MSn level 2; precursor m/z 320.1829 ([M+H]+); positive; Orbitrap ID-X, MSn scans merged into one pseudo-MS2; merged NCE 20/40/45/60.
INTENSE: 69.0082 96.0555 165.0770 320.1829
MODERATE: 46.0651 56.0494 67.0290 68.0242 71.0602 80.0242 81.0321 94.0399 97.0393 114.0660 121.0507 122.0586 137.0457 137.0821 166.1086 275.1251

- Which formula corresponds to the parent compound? C14H21N7O2
- Proposed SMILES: N(C)(C)c1nc(NCC)nc(Oc2ccc(OCCC)nn2)n1
- Exam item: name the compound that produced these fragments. 4-N-ethyl-2-N,2-N-dimethyl-6-(6-propoxypyridazin-3-yl)oxy-1,3,5-triazine-2,4-diamine
